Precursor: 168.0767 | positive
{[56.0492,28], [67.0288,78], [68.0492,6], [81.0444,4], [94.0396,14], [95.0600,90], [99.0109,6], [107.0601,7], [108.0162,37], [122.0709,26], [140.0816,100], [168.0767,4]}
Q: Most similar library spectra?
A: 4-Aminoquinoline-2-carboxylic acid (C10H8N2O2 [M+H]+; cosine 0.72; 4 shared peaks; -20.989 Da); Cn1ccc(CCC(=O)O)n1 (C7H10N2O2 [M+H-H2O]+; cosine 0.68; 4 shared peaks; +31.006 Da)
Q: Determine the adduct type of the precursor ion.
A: [M+H]+
Q: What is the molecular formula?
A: C7H9N3O2
Q: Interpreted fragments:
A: 140.0816 C6H10N3O+; 122.0709 C6H8N3+; 94.0396 C4H4N3+
Q: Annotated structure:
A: C(C)Nc1cncc(C(=O)O)n1
Q: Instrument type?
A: Orbitrap ID-X
Q: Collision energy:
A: NCE 30
